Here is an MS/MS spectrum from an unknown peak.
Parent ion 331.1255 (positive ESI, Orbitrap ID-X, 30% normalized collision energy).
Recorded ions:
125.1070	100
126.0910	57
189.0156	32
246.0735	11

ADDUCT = [M+H]+
FORMULA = C15H17F3N2O3
SMILES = CC(CN1CCCC1=O)NC(=O)c1ccc(OC(F)(F)F)cc1
